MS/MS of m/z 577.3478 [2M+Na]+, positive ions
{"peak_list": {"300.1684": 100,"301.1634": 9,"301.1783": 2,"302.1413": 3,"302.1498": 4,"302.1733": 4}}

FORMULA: C15H23N3O2
FRAGMENTS: 300.1684 C15H23N3NaO2+
RDBE: 6
INSTRUMENT: Bruker timsTOF Pro 2
COLLISION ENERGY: 20 eV
CCS: 243.6
